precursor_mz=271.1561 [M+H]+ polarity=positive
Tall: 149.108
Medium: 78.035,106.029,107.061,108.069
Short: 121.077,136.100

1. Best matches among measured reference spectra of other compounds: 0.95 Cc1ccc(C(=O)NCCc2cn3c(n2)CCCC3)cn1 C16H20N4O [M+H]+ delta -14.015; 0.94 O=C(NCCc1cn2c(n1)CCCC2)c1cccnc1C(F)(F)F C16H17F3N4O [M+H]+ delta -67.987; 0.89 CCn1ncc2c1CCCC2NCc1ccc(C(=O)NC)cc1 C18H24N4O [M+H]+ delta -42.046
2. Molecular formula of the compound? C15H18N4O
3. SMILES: O=C(NCCc1cn2c(n1)CCCC2)c1cccnc1
4. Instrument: Bruker timsTOF Pro 2
5. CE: 40 eV
6. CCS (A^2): 167.4
